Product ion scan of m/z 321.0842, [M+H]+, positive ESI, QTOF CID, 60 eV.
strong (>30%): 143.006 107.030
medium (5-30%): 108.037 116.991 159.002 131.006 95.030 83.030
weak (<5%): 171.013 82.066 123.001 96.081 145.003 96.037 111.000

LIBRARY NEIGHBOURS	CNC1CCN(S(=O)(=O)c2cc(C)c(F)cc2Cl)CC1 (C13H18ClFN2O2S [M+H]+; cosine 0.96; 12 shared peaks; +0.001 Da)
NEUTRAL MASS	320.0762
FORMULA	C13H18ClFN2O2S
FRAGMENTS	143.006 C7H5ClF+, 108.037 C7H5F+, 107.030 C7H4F+
GROUPS	primary amine; sulfonamide; benzene ring; piperidine; aryl fluoride; aryl chloride
SMILES	Cc1cc(S(=O)(=O)N2CCC(N)CC2C)c(Cl)cc1F
